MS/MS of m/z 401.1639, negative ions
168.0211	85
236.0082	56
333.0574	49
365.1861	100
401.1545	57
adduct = [M+Cl]-
candidate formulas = C22H26N2O3 (+0.4 ppm), C15H26N8OS (-1.4 ppm), C9H25F3N8O4 (-1.6 ppm), C15H32ClN4O2P (-1.8 ppm), C15H23FN8O2 (+4.6 ppm); 25 CHNOPSFCl formulas within 5 ppm
formula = C22H26N2O3
rdbe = 11
smiles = CCc1cccc(OCC(=O)Nc2cccc(C(=O)N3CCCCC3)c2)c1
instrument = Orbitrap ID-X
collision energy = NCE 15%
